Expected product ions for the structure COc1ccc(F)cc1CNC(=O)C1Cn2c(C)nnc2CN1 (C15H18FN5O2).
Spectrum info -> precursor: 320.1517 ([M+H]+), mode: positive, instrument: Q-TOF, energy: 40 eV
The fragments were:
Peak m/z: 83.030 84.056 96.056 109.046 110.072 111.064 120.056 137.052 137.083 139.056 165.078 320.152
Abund: 5 3 15 71 7 21 2 3 54 100 4 5
